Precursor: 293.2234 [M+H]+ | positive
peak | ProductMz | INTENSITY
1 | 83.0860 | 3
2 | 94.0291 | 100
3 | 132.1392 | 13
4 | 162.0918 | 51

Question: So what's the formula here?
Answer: C17H28N2O2
Question: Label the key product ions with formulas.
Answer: 162.0918 C10H12NO+; 132.1392 C7H18NO+; 94.0291 C5H4NO+
Question: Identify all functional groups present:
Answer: amide, alcohol
Question: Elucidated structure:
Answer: CC(C)CC(CO)N(C)C(=O)c1cccn1C1CCCC1
Question: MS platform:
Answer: Bruker timsTOF Pro 2
Question: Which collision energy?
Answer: 40 eV
